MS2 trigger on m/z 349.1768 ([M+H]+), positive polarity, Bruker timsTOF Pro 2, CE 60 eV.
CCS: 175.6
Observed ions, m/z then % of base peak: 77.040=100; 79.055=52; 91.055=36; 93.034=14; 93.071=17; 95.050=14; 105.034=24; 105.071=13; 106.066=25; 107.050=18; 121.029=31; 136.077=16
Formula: C18H24N2O5
Smiles: CNC(=O)c1cccc(OCC(=O)NC2CC(O)C23CCOCC3)c1
Name: 3-({[(1R,3R)-3-hydroxy-7-oxaspiro[3.5]nonan-1-yl]carbamoyl}methoxy)-N-methylbenzamide
